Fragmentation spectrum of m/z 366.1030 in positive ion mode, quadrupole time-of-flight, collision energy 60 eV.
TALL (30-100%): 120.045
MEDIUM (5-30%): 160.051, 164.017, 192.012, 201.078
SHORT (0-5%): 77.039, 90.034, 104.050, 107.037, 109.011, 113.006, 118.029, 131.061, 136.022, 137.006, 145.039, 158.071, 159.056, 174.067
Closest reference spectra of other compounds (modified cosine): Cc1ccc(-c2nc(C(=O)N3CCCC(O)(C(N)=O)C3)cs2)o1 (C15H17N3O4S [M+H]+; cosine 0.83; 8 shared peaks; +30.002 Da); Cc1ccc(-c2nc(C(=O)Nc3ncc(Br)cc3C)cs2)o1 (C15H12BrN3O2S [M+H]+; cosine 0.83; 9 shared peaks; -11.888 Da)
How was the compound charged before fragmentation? [M+H]+
Formula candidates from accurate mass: C18H15N5O2S (+3.0 ppm), C13H16ClN9S (+5.3 ppm), C21H17FNO2P (-6.5 ppm), C20H16ClN3O2 (+7.2 ppm), C18H12FN5O3 (+9.1 ppm); 115 CHNOPSFCl formulas within 10 ppm
Formula: C18H15N5O2S
Annotate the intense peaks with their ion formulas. 201.078 C10H9N4O+; 192.012 C9H6NO2S+; 164.017 C8H6NOS+; 120.045 C7H6NO+; 90.034 C6H4N+
Q: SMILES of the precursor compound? Cc1ccc(-c2nc(C(=O)Nc3cccc(-c4nncn4C)c3)cs2)o1
